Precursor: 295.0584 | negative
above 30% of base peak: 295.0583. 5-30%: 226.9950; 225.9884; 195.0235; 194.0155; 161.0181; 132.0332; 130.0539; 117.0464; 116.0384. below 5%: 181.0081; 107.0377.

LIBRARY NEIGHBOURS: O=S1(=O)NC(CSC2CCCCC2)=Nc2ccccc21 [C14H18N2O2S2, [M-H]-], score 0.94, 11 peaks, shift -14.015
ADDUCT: [M-H]-
CANDIDATE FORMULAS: C13H13F5S (-0.5 ppm), C13H16N2O2S2 (+1.2 ppm), C10H12ClF3N4O (+1.7 ppm), C13H13FN2O3S (+8.7 ppm), C11H15F3N2S2 (+9.5 ppm); 59 CHNOPSFCl formulas within 10 ppm
FORMULA: C13H16N2O2S2
GROUPS: sulfonamide; thioether; benzene ring
SMILES: C1CCC(SCC2=Nc3ccccc3S(=O)(=O)N2)C1
INSTRUMENT: Bruker timsTOF Pro 2
COLLISION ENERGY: stepped 20/40/60 eV
CCS: 166.0
